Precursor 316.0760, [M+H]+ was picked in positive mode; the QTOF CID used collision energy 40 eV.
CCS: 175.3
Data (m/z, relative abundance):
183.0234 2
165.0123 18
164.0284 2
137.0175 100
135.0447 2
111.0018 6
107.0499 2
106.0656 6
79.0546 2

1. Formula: C15H13N3O3S
2. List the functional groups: carboxylic acid; amide; benzene ring; imidazole; thiazole
3. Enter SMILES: O=C(Cc1cn2ccsc2n1)NC(C(=O)O)c1ccccc1
